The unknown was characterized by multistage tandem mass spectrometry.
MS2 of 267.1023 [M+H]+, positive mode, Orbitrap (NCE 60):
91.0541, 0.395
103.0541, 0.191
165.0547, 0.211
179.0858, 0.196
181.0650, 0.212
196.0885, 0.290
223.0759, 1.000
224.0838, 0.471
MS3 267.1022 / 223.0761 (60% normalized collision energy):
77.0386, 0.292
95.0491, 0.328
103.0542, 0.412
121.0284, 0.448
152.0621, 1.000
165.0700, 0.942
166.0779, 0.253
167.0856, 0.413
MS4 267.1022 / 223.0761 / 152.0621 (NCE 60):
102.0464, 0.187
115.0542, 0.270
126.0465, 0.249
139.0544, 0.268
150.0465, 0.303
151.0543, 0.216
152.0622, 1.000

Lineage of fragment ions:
C17H15O3+, minus C2H4O gives C15H11O2+
1. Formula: C17H14O3
2. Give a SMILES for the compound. c1ccccc1-c1coc2cc(OC)cc(C)c2c1=O
3. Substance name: 5-Methyl-7-methoxyisoflavone
